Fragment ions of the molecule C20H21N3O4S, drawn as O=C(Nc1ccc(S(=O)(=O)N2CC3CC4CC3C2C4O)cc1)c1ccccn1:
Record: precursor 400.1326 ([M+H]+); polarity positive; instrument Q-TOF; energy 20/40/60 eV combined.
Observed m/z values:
s >30%	197.0719 [C12H9N2O+],400.1338 [C20H22N3O4S+],261.0337,382.1236 [C20H20N3O3S+]
m 5-30%	169.0768 [C11H9N2+],138.0920 [C8H12NO+],213.0666,122.0969 [C8H12N+],106.0294 [C6H4NO+],78.0346 [C5H4N+],168.0687,142.0656
w <5%	110.0970 [C7H12N+],111.1045 [C7H13N+],80.0499 [C5H6N+],115.0549
